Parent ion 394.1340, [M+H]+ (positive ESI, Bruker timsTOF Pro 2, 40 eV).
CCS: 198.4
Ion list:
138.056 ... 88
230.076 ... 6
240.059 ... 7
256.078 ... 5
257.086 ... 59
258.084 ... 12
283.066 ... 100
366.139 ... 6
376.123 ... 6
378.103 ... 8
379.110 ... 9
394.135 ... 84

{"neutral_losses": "CH3 (a methyl radical) to 379.110", "formula": "C20H19N5O2S", "groups": "amide, benzene ring, imidazole, thiazole", "smiles": "o1cnc(C(=O)Nc2nc(-c3ccccc3)c(-c3nccn3C)s2)c1C(C)C"}
